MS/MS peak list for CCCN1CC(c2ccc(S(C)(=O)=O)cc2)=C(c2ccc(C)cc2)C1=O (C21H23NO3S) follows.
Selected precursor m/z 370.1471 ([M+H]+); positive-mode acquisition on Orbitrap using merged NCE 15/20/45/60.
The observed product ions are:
above 30% of base peak: 129.0570,157.0519,370.1464 [C21H24NO3S+]
5-30%: 173.0470,174.0549,191.0854 [C15H11+],206.1089 [C16H14+],236.0374 [C11H10NO3S+]
